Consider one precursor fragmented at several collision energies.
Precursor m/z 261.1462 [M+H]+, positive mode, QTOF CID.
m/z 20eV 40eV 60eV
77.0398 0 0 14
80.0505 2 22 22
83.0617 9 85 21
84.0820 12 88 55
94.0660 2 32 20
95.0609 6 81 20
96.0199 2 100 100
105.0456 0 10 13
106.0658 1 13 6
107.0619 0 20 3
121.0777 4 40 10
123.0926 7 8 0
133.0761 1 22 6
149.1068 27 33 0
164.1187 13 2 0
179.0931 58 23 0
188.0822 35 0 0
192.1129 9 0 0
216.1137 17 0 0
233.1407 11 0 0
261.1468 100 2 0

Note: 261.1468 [C12H17N6O+] is the top peak at low CE, replaced by 96.0199 [C3H2N3O+] once the energy is high.
Give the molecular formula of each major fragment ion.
179.0931 C8H11N4O+, 164.1187 C9H14N3+, 149.1068 C9H13N2+, 133.0761 C8H9N2+, 121.0777 C7H9N2+, 107.0619 C6H7N2+, 106.0658 C7H8N+, 105.0456 C6H5N2+
Which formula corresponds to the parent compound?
C12H16N6O
SMILES:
Cn1nccc1C1CCCCN1C(=O)c1c[nH]nn1
